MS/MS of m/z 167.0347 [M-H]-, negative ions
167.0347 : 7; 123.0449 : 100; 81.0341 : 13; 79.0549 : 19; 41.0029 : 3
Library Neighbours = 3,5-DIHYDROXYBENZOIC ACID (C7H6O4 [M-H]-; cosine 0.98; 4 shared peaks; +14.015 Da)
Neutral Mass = 168.0423
Candidate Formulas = C6H10F2OS (-0.4 ppm), C8H8O4 (-1.7 ppm)
Formula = C8H8O4
Fragments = 123.0449 C7H7O2-, 81.0341 C5H5O-, 79.0549 C6H7-
Neutral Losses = CO2 (carbon dioxide) to 123.0449
Smiles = Cc1cc(=O)oc(C)c1C(=O)O
Instrument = Orbitrap ID-X
Collision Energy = 15% (normalized)
